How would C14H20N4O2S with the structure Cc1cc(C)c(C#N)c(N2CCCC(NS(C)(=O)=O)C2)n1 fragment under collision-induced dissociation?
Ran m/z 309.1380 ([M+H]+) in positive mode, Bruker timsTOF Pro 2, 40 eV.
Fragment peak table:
```text
  131.061: 13 = C8H7N2+
  133.077: 4 = C8H9N2+
  148.088: 8 = C8H10N3+
  158.072: 3 = C9H8N3+
  159.092: 3 = C10H11N2+
  160.088: 75 = C9H10N3+
  171.080: 2
  172.088: 10 = C10H10N3+
  174.105: 4
  182.084: 3 = C12H10N2+
  185.095: 3
  186.103: 100 = C11H12N3+
  187.124: 2 = C12H15N2+
  197.108: 9 = C13H13N2+
  198.107: 5 = C9H16N3S+
  199.110: 4
  212.119: 5 = C13H14N3+
  214.134: 89 = C13H16N3+
```
